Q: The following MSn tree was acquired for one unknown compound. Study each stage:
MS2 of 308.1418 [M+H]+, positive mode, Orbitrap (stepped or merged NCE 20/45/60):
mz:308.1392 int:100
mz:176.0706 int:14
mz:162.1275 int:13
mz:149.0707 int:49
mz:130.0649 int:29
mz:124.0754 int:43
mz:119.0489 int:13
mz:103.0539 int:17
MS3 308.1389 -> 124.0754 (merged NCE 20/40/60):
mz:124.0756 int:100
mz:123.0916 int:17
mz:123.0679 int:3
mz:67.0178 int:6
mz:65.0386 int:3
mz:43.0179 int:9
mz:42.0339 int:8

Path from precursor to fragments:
C15H22N3O2S+ -(C8H12N2OS)-> C7H10NO+
1. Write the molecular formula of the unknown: C15H21N3O2S
2. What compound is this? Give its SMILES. Cc1nc(-c2c[nH]c(C(=O)NC(C)(C)C(C)(C)O)c2)cs1
